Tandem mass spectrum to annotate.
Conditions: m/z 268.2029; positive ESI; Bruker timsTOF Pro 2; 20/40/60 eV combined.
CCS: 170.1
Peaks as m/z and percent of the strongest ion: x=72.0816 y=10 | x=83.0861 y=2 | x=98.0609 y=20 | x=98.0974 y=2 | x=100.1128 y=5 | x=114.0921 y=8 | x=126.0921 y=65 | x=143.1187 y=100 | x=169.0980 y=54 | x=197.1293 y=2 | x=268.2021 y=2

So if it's [M+H]+, the molecule itself is 268.2029 - 1.0073 = 267.1956 Da.
Only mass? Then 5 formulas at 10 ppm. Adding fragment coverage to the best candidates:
C11H26FN3O3 -0.7 ppm, 2%
C7H25N9S +1.0 ppm, 2%
C14H25N3O2 +3.5 ppm, 96%
C9H26ClN7 +6.7 ppm, 2%
C7H22FN9O +9.3 ppm, 43%
Fragment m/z 169.0980 (C8H13N2O2+) is derivable from C14H25N3O2 only; C7H22FN9O lacks the atoms for it.
Result: C14H25N3O2 explains the most MS/MS signal at +3.5 ppm, RDBE 4.
Fragment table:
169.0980 C8H13N2O2+, loss of C6H13N
143.1187 C7H15N2O+, loss of C7H11NO
126.0921 C7H12NO+, loss of C7H14N2O
98.0609 C5H8NO+, loss of C9H18N2O
72.0816 C4H10N+, loss of C10H16N2O2
Bond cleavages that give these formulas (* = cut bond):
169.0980 *C(=O)NCCC(=O)N1CCCC1
98.0609 *C(=O)N1CCCC1
72.0816 *N1CCCC1
The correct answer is 1-cyclohexyl-3-[3-oxo-3-(pyrrolidin-1-yl)propyl]urea, C14H25N3O2, SMILES C1CCCCC1NC(=O)NCCC(=O)N1CCCC1.
